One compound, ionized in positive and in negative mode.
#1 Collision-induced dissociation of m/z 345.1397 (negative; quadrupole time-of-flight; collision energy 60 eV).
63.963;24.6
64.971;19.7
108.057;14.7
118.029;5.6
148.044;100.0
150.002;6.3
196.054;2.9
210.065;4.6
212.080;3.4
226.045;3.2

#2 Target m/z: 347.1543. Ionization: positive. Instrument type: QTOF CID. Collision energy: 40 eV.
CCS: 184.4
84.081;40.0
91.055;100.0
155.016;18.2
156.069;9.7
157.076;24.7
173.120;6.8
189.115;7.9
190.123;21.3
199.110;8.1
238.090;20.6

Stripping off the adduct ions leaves 346.1470 from 345.1397 as [M-H]-; 346.1470 from 347.1543 as [M+H]+.
Molecular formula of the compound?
C17H22N4O2S
Determine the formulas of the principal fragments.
from the [M-H]- precursor, 150.002 C7H4NOS-, 148.044 C5H10NO2S-, 108.057 C5H6N3-, 64.971 HO2S-, 63.963 O2S-
Structure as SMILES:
Cc1cncc(NCc2cccc(S(=O)(=O)N3CCCCC3)c2)n1
